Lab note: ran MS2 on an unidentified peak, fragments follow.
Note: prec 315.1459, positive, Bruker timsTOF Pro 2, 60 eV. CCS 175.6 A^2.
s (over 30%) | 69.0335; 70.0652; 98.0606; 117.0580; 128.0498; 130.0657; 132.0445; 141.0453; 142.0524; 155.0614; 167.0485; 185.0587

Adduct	[M+H]+
Formula	C16H18N4O3
Smiles	n1c(NC(=O)N2CCC(C(=O)O)C2)c(-c2ccccc2)cn1C
